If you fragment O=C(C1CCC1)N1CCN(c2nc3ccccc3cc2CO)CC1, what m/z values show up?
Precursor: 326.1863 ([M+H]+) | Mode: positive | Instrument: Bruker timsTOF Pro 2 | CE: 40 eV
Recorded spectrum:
0-5%: 169.077 280.145 182.084 157.076 200.119 181.077 126.092. 5-30%: 198.104 159.093 244.146 225.127 201.104 142.065 185.108 171.092 209.108 224.120 197.107. 30-100%: 183.093 226.134.
Ion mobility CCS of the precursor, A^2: 172.4
